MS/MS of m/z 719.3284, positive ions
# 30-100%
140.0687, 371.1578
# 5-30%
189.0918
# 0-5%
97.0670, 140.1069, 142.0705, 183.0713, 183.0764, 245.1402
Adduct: [2M+Na]+
Formula: C18H24N2O5
Precursor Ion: C36H48N4NaO10+
Fragments: 371.1578 C18H24N2NaO5+, 189.0918 C12H13O2+, 140.0687 C5H11NNaO2+
Smiles: c1c(OC)ccc2oc(C(C)NC(=O)N3CC(O)CC3CO)c(C)c12
Instrument: Bruker timsTOF Pro 2
Collision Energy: 60 eV
Ccs: 257.8
